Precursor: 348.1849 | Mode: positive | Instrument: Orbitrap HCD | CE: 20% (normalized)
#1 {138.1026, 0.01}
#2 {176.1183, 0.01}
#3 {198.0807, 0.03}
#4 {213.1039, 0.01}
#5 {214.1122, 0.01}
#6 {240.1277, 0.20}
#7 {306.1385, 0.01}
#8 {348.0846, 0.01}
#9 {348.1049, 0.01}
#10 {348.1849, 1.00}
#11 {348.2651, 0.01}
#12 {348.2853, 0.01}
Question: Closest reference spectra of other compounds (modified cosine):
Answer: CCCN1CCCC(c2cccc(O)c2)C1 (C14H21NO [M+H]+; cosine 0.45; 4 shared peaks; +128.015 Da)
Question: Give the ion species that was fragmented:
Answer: [M+H]+
Question: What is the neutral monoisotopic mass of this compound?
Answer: 347.1780
Question: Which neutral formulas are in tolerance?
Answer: C17H25N5OS (-1.0 ppm), C11H24F3N5O4 (-1.2 ppm), C9H27ClFN9S (-1.9 ppm); 17 CHNOPSFCl formulas within 5 ppm
Question: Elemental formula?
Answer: C17H25N5OS
Question: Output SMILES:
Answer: CCNc1nc(NC(C)C)nc(SCCOc2ccc(C)cc2)n1
Question: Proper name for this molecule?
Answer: 4-N-ethyl-6-[2-(4-methylphenoxy)ethylsulfanyl]-2-N-propan-2-yl-1,3,5-triazine-2,4-diamine
